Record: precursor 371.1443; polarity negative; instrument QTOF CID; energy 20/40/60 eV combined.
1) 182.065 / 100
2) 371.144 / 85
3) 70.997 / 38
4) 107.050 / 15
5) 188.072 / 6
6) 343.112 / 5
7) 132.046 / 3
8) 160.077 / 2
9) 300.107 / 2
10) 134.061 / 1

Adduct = [M-H]-
Candidate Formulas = C20H24N2O3S (+2.2 ppm), C18H29O4PS (-2.3 ppm), C14H25N6O2PS (+5.0 ppm), C19H27Cl2FN2 (-5.3 ppm); 96 CHNOPSFCl formulas within 10 ppm
Formula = C20H24N2O3S
Groups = amide, benzene ring, thiazole
Smiles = c1(C(=O)NC2CCOc3c(C)cccc32)sc(C2CCCOC2)nc1C
Name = 4-methyl-N-[(4R)-8-methyl-3,4-dihydro-2H-1-benzopyran-4-yl]-2-(oxan-3-yl)-1,3-thiazole-5-carboxamide
